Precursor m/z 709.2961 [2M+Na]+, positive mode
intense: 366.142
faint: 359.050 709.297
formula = C18H21N3O4
fragments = 366.142 C18H21N3NaO4+
instrument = Bruker timsTOF Pro 2
collision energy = stepped 20/40/60 eV
ccs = 253.7
